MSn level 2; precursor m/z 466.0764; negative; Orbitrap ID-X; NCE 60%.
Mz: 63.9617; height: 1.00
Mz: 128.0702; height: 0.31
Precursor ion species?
[M+Cl]-
Exact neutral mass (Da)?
431.1070
Formulas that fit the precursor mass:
C21H22ClN3O3S (-0.1 ppm), C10H22Cl2F3N7O4 (+1.8 ppm), C18H22FNO8S (+4.6 ppm); 126 CHNOPSFCl formulas within 5 ppm
From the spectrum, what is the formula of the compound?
C21H22ClN3O3S
Q: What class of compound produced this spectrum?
Sulfanilides
Compound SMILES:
O=C(NCCc1c[nH]c2ccccc12)c1ccc(Cl)c(N2CCCCS2(=O)=O)c1
